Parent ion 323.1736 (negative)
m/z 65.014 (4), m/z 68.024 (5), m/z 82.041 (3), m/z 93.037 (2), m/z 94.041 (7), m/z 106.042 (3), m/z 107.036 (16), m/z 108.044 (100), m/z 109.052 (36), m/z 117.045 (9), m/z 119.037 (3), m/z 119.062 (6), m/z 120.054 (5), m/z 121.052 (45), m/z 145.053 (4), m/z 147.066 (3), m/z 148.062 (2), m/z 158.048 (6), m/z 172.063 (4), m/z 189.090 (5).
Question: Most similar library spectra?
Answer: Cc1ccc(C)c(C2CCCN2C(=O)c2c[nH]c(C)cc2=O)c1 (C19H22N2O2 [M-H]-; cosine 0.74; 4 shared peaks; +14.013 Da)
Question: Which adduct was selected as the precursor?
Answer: [M-H]-
Question: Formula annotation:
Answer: C16H20N8
Question: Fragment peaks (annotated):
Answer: 119.062 C7H7N2-, 117.045 C7H5N2-, 94.041 C4H4N3-
Question: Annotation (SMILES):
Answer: Cc1cc(N)n(-c2cc(N3CCCCC3c3ncc[nH]3)ncn2)n1
Question: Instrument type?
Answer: Bruker timsTOF Pro 2
Question: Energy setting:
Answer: 60 eV
Question: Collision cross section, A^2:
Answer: 180.7
